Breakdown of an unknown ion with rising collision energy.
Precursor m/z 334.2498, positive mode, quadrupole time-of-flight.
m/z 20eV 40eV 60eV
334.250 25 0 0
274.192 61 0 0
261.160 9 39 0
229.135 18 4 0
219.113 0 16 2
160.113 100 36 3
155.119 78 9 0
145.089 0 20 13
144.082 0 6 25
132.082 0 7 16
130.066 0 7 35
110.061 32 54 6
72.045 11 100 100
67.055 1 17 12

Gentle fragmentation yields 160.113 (C11H14N+) as the main ion, while stronger fragmentation makes 72.045 (C3H6NO+) the main ion.
Name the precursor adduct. [M+H]+
What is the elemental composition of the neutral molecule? C19H31N3O2
Molecule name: N,N-dimethyl-4-({2-methyl-3-[(propan-2-yloxy)methyl]phenyl}amino)piperidine-1-carboxamide
Structure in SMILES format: Cc1c(COC(C)C)cccc1NC1CCN(C(=O)N(C)C)CC1
